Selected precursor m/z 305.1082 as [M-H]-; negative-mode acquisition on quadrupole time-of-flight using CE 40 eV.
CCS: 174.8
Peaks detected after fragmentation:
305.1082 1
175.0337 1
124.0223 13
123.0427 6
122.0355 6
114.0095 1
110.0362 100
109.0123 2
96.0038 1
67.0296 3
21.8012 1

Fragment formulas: 124.0223 C6H6NS-; 122.0355 C5H4N3O-; 110.0362 C4H4N3O-. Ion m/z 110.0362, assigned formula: C4H4N3O-. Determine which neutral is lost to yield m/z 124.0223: C8H11N3O2. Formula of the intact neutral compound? C14H18N4O2S. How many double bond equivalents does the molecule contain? 8. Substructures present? amide; tertiary amine; morpholine; thiophene; imidazole. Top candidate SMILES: O=C(NCC(c1cccs1)N1CCOCC1)c1ncc[nH]1.
